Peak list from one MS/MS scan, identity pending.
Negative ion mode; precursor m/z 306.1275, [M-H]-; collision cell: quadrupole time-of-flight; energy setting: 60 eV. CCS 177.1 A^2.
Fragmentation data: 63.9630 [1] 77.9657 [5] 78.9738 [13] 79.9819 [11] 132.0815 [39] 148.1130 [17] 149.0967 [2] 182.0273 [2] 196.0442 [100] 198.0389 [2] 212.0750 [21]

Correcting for [M-H]-, the parent compound comes out at 306.1275 + 1.0073 = 307.1348 Da.
Formula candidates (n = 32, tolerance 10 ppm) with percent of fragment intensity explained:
C15H21N3O2S -2.2 ppm, 100%
C12H22FN3O3S -5.9 ppm, 100%
C13H26NO3PS -7.6 ppm, 99%
C9H19FN7O2P +8.4 ppm, 98%
Tied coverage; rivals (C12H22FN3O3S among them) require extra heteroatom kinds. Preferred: C15H21N3O2S, -2.2 ppm, RDBE 7.
Interpretation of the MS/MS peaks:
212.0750 C10H14NO2S-, loss of C5H6N2
196.0442 C9H10NO2S-, loss of C6H10N2
79.9819 H2NO2S-, loss of C15H18N2
78.9738 HNO2S-, loss of C15H19N2
77.9657 NO2S-, loss of C15H20N2
Which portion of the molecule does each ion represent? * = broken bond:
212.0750 *NS(=O)(=O)c1ccc(C(C)(C)C)cc1
79.9819 *NS(*)(=O)=O
78.9738 *NS(*)(=O)=O
77.9657 *NS(*)(=O)=O
Record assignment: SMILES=CC(C)(C)c1ccc(S(=O)(=O)NC(C)c2ncc[nH]2)cc1; formula=C15H21N3O2S
